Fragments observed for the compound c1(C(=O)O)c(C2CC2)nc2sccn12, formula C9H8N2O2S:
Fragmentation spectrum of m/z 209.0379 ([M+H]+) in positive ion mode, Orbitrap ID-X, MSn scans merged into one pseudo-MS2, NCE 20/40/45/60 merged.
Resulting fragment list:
"MZ","Rel. Int.","Annotation"
"209.0379","100","C9H9N2O2S+"
"163.0325","47","C8H7N2S+"
"136.0215","20",""
"191.0275","10","C9H7N2OS+"
"125.0167","8","C5H5N2S+"
"181.0068","7","C7H5N2O2S+"
"96.0443","7",""
"81.0446","7",""
"153.0117","4","C6H5N2OS+"
"139.0325","4","C6H7N2S+"
"165.0483","4","C8H9N2S+"
"137.0168","3","C6H5N2S+"
"58.9949","3",""
"100.0089","3",""
"65.0385","3",""
"80.0494","3",""
